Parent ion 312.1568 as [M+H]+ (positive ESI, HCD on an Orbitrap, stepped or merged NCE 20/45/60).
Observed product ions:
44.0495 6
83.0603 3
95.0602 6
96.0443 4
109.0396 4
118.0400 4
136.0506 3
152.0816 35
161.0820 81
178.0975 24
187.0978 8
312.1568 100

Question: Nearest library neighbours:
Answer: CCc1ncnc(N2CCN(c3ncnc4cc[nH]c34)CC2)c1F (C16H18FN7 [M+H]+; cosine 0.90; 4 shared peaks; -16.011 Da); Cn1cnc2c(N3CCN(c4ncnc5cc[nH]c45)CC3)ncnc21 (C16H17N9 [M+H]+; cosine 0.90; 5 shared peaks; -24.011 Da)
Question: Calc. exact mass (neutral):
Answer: 311.1495
Question: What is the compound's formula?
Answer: C15H17N7O
Question: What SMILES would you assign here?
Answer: COc1ccnc(N2CCN(c3ncnc4[nH]ccc34)CC2)n1
